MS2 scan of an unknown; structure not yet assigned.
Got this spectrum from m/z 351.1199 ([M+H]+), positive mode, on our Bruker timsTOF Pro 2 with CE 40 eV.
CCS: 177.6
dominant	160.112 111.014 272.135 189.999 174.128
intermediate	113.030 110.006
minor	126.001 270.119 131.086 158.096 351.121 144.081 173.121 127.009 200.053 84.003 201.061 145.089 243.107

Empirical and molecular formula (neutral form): C17H22N2O2S2. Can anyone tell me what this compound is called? 2-{[2-(methanesulfonylmethyl)-1,3-thiazol-4-yl]methyl}-4,4-dimethyl-1,2,3,4-tetrahydroisoquinoline. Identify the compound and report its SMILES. CC1(C)CN(Cc2csc(CS(C)(=O)=O)n2)Cc2ccccc21.
